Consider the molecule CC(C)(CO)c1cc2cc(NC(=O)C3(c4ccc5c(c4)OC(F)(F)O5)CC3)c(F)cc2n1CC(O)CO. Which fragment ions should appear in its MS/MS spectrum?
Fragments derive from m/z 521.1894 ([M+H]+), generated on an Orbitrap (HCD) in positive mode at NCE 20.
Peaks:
mz | intensity | label
521.189 | 0.264 | C26H28F3N2O6+
503.178 | 0.108 | C26H26F3N2O5+
449.132 | 1.000 | C22H20F3N2O5+
